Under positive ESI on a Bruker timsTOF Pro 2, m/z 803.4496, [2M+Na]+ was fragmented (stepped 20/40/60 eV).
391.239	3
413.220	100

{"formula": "C25H30N2O2"}
